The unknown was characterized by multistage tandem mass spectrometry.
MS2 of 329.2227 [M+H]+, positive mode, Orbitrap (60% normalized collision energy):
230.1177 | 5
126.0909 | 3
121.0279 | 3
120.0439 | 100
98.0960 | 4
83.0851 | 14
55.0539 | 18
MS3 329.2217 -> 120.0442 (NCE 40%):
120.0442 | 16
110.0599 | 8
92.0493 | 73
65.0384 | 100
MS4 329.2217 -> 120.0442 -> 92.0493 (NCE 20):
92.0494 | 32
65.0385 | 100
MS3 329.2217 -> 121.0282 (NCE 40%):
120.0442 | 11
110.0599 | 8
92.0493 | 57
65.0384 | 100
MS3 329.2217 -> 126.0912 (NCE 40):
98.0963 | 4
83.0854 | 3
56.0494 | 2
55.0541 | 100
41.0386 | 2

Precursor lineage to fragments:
C20H29N2O2+ -(C13H23NO)-> C7H6NO+ -(CO)-> C6H6N+
C20H29N2O2+ -(C13H17NO)-> C7H12NO+
FORMULA: C20H28N2O2
SMILES: O=C(Nc1ccc(C(=O)N2CCCCCC2)cc1)C1CCCCC1
NAME: N-[4-(1-azepanylcarbonyl)phenyl]cyclohexanecarboxamide
